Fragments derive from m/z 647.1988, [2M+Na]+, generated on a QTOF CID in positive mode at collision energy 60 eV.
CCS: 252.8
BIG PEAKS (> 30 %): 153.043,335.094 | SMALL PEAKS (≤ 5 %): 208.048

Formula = C16H16N4OS
Smiles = CCc1cnc(CCNC(=O)c2nccc3cccnc23)s1
Name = N-[2-(5-ethyl-1,3-thiazol-2-yl)ethyl]-1,7-naphthyridine-8-carboxamide
